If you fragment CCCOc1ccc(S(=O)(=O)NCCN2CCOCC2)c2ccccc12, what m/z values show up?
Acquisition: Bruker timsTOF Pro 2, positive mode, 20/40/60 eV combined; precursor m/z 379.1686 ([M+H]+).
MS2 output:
379.169 <100>(C19H27N2O4S+) 159.045 <79> 193.065 <74> 143.050 <61>(C10H7O+) 100.076 <37>(C5H10NO+) 185.097 <27>(C13H13O+) 115.055 <25>(C9H7+) 114.092 <19>(C6H12NO+) 131.050 <13> 201.091 <6> 249.058 <6>(C13H13O3S+) 103.055 <6> 195.061 <4> 112.076 <4>(C6H10NO+) 105.034 <4> 70.065 <3>(C4H8N+)
Collision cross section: 193.4
